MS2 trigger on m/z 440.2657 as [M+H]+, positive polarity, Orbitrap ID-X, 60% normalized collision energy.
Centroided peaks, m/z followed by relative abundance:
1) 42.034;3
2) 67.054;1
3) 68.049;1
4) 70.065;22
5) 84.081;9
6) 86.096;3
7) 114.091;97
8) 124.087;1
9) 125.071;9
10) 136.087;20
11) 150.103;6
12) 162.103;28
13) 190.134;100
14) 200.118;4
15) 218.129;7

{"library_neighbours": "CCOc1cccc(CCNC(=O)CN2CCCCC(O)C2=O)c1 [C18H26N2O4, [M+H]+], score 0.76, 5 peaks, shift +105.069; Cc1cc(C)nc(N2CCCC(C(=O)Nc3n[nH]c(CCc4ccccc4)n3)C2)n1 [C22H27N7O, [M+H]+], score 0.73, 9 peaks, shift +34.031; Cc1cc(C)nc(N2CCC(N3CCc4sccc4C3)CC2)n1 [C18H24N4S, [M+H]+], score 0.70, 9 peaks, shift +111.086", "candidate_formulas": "C23H41Cl2F2N (0.0 ppm), C24H33N5O3 (+0.2 ppm), C16H37N7O5S (+1.7 ppm), C20H37F3N3O2P (+2.0 ppm), C17H38FN7OS2 (+4.8 ppm); 28 CHNOPSFCl formulas within 5 ppm", "formula": "C24H33N5O3", "smiles": "Cc1cc(C)nc(N2CCCC(C(=O)Nc3ccccc3OCCN3CCOCC3)C2)n1", "name": "EiM08-38574"}
